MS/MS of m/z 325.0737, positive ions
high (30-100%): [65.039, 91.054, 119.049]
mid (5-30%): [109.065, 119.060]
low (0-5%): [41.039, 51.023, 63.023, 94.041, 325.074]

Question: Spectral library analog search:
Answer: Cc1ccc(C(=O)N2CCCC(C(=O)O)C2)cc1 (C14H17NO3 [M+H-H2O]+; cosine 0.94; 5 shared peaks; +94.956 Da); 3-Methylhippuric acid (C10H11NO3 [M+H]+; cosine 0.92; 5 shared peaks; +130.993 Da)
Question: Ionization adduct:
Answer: [M+H]+
Question: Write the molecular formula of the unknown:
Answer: C18H13ClN2O2
Question: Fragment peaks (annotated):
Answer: 119.049 C8H7O+; 109.065 C7H9O+; 91.054 C7H7+
Question: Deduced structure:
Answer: Cc1ccc(C(=O)Oc2cc(Cl)nnc2-c2ccccc2)cc1
Question: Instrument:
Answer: Orbitrap ID-X, MSn scans merged into one pseudo-MS2
Question: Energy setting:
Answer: NCE 15/20/40/60 merged
